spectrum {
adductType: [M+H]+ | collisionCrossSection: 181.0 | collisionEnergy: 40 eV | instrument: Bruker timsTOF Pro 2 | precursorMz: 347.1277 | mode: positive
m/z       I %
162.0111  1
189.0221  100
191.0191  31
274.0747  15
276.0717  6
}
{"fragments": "274.0747 C14H13ClN3O+; 189.0221 C10H6ClN2+", "formula": "C17H19ClN4O2", "rdbe": "10", "groups": "amide; benzene ring; pyrimidine; aryl chloride", "name": "2-{1-[2-(4-chlorophenyl)pyrimidin-4-yl]-N-ethylformamido}-N-ethylacetamide", "smiles": "CCNC(=O)CN(CC)C(=O)c1ccnc(-c2ccc(Cl)cc2)n1"}
